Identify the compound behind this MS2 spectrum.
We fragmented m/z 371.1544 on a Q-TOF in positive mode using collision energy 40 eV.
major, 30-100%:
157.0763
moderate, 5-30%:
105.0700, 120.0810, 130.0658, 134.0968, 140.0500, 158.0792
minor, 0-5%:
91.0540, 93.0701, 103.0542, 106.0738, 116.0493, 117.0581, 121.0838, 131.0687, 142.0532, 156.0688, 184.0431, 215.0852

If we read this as [M+H]+, the neutral should be 371.1544 - 1.0073 = 370.1471 Da.
Taking C19H22N4O2S from the 91 candidates at 10 ppm (+2.1 ppm error, RDBE 11).
Main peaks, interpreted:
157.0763 C10H9N2+, loss of C9H14N2O2S
134.0968 C9H12N+, loss of C10H11N3O2S
130.0658 C9H8N+, loss of C10H15N3O2S
120.0810 C8H10N+, loss of C11H13N3O2S
105.0700 C8H9+, loss of C11H14N4O2S
Assign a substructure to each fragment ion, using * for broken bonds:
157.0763 *Cc1c[nH]nc1-c1ccccc1
134.0968 *CNCc1ccccc1C*
130.0658 *CNCc1ccccc1C*
105.0700 *Cc1ccccc1C*
Structure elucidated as CNS(=O)(=O)Cc1ccccc1CNCc1c[nH]nc1-c1ccccc1; its formula is C19H22N4O2S.
